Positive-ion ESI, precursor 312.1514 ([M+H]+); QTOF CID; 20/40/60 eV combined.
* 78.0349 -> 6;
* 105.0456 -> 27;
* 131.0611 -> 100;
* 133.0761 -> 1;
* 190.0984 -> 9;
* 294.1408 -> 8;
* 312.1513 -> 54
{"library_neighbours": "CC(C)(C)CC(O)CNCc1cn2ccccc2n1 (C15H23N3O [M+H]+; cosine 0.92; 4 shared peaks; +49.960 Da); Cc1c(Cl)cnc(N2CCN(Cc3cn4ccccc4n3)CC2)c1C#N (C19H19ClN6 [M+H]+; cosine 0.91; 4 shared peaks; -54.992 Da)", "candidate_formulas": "C15H19F2N3O2 (-1.3 ppm), C18H18FN3O (+2.4 ppm), C12H23ClFN3O3 (+9.4 ppm); 28 CHNOPSFCl formulas within 10 ppm", "formula": "C18H18FN3O", "fragments": "294.1408 C18H17FN3+, 190.0984 C10H12N3O+", "neutral_losses": "H2O (water) to 294.1408", "groups": "alcohol, tertiary amine, benzene ring, pyridine, pyrrolidine, imidazole, aryl fluoride", "smiles": "OC1CC(c2ccc(F)cc2)N(Cc2cn3ccccc3n2)C1", "name": "5-(4-fluorophenyl)-1-({imidazo[1,2-a]pyridin-2-yl}methyl)pyrrolidin-3-ol"}
